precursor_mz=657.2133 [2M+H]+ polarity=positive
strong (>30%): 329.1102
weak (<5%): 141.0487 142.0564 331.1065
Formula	C13H20N4O2S2
Fragments	329.1102 C13H21N4O2S2+, 141.0487 C6H9N2S+
Smiles	CCc1nc(NS(=O)(=O)c2cn(CC(C)C)cn2)sc1C
Instrument	Bruker timsTOF Pro 2
Collision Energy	40 eV
Ccs	250.8
